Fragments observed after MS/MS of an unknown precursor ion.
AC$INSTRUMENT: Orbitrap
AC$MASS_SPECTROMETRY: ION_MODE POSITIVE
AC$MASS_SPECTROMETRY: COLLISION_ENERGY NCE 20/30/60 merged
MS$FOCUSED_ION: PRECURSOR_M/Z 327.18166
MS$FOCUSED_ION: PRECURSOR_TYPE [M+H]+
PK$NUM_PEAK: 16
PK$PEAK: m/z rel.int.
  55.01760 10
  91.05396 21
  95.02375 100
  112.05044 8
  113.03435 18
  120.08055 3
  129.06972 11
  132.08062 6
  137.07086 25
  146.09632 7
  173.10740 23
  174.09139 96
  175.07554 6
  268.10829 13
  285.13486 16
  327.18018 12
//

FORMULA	C18H22N4O2
SMILES	CC(C)n1nccc1C(=O)NC1CCC(=O)NC1c1ccccc1
